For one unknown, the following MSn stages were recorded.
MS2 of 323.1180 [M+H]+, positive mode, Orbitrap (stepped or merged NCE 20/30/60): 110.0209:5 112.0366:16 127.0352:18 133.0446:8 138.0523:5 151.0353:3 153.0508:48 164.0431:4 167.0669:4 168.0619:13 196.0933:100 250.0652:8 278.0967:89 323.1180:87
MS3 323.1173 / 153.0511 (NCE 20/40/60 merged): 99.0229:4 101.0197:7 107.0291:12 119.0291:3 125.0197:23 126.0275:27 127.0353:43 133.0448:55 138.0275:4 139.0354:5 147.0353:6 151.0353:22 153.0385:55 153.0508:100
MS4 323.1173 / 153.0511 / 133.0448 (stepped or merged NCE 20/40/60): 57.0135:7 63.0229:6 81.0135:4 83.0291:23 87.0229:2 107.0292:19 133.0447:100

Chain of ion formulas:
C14H16F5N2O+, minus C5H9F3N2O gives C9H7F2+, minus FH gives C9H6F+
{"formula": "C14H15F5N2O", "smiles": "NC1CCC(c2cccc(F)c2F)CN(CC(F)(F)F)C1=O"}
